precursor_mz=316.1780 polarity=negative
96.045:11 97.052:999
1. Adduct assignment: [M-H]-
2. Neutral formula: C16H23N5O2
3. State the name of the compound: 3-(1-ethyl-3-methyl-1H-1,2,4-triazol-5-yl)-1-(4-hydroxy-1-phenylbutyl)urea
4. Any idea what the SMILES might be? CCn1nc(C)nc1NC(=O)NC(CCCO)c1ccccc1
5. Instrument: Bruker timsTOF Pro 2
6. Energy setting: 60 eV
7. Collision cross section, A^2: 257.5
